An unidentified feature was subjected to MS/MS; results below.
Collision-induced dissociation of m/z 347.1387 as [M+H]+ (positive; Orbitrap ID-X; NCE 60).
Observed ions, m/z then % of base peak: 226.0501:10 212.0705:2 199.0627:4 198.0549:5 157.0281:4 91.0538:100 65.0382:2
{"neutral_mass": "346.1317", "precursor_ion": "C21H19N2O3+", "fragments": "226.0501 C13H8NO3+, 199.0627 C12H9NO2+, 198.0549 C12H8NO2+, 91.0538 C7H7+", "diagnostic_ions": "91.0538 = benzyl/tropylium", "formula": "C21H18N2O3", "name": "N-BENZYL-N,1-DIMETHYL-4-OXO-1H,4H-CHROMENO[4,3-B]PYRROLE-2-CARBOXAMIDE", "smiles": "CN(Cc1ccccc1)C(=O)c1cc2c(=O)oc3ccccc3c2n1C"}
